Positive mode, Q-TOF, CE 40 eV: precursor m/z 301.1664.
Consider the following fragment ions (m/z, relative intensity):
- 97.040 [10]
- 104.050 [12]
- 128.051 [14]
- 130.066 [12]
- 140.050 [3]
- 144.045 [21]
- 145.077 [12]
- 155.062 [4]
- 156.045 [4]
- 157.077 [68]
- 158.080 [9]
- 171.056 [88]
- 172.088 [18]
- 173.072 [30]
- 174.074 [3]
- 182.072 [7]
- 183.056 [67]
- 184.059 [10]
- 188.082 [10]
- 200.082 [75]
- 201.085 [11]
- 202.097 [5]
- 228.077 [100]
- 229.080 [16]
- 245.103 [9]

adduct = [M+H]+
formula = C16H20N4O2
smiles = CC(C)(C)NC(=O)Cn1cc(C(N)=O)c(-c2ccccc2)n1
name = 1-[(tert-butylcarbamoyl)methyl]-3-phenyl-1H-pyrazole-4-carboxamide
